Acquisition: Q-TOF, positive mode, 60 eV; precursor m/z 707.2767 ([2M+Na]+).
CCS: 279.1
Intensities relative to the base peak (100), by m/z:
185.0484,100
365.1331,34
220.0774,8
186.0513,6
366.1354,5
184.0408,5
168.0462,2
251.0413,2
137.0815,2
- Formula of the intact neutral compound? C16H26N2O2S2
- SMILES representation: CC(C)CNC(=O)CS(=O)Cc1csc(C2CCCCC2)n1
- Substance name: 2-[(2-cyclohexyl-1,3-thiazol-4-yl)methanesulfinyl]-N-(2-methylpropyl)acetamide
